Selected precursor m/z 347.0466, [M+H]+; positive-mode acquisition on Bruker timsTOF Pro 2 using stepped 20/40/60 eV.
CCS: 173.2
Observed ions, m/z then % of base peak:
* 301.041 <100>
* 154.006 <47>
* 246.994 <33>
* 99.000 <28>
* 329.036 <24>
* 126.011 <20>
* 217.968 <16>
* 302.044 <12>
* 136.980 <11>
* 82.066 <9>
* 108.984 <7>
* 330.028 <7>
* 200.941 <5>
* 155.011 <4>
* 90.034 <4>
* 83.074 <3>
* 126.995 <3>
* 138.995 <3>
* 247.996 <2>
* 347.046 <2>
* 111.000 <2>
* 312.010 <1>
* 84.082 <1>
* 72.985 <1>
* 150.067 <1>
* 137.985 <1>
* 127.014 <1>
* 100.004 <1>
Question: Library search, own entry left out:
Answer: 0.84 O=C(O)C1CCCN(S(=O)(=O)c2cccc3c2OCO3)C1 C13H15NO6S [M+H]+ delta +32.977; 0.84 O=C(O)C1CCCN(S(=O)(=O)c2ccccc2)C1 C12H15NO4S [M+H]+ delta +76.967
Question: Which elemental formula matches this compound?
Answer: C13H15ClN2O5S
Question: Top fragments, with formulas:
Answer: 329.036 C13H14ClN2O4S+; 301.041 C12H14ClN2O3S+; 246.994 C8H8ClN2O3S+; 217.968 C7H5ClNO3S+; 154.006 C7H5ClNO+; 136.980 C7H2ClO+; 126.011 C6H5ClN+; 82.066 C5H8N+
Question: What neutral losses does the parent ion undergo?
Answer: H2O (water) to 329.036, CH2O2 (formic acid (or H2O + CO)) to 301.041
Question: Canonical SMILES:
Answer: NC(=O)c1cc(Cl)cc(S(=O)(=O)N2CCC(C(=O)O)CC2)c1
Question: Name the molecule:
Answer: 1-(3-carbamoyl-5-chlorobenzenesulfonyl)piperidine-4-carboxylic acid
